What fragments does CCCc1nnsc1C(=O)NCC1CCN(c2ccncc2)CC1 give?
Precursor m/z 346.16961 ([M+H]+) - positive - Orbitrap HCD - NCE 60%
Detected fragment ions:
strong (>30%): 107.06031 121.07597 147.09163 175.12306 190.13393 192.14960
medium (5-30%): 70.06503 79.04156 93.05724 94.05250 95.06029 108.06810 120.06820 133.07599 161.10728 218.12901
